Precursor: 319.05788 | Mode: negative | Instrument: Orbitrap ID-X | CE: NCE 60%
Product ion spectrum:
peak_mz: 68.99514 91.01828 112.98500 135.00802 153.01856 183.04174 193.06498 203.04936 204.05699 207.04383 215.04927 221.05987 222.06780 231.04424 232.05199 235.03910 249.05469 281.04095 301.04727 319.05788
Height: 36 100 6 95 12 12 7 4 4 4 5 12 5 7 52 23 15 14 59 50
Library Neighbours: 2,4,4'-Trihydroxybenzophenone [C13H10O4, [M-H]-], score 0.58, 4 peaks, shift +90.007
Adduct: [M-H]-
Formula: C17H11F3O3
Precursor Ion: C17H10F3O3-
Smiles: Cc1ccccc1-c1c(C(F)(F)F)oc2cc(O)ccc2c1=O
